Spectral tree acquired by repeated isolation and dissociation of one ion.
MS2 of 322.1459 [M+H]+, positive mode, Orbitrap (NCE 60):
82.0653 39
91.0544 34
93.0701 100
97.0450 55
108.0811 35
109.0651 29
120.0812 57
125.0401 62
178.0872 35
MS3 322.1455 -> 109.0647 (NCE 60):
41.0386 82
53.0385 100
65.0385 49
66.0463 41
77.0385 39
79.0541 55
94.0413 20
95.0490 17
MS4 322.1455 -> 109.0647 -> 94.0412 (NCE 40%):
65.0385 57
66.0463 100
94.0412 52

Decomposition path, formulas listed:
C17H21FNO4+ -(C10H12FNO3)-> C7H9O+ -(CH3)-> C6H6O+
Based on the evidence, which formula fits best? C17H20FNO4. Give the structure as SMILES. COC(=O)C1CC12CCN(C(=O)COc1ccc(F)cc1)CC2.
